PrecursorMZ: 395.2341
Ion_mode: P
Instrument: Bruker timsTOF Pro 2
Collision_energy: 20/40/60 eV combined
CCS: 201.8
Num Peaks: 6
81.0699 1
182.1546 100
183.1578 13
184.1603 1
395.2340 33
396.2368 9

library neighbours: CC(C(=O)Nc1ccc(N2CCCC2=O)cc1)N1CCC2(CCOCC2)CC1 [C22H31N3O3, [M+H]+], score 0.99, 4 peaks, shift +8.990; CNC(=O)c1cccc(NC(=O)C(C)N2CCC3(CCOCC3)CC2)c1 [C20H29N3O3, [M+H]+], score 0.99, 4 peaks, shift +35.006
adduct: [M+H]+
formula: C24H30N2O3
smiles: CC(C(=O)Nc1ccccc1Oc1ccccc1)N1CCC2(CCOCC2)CC1
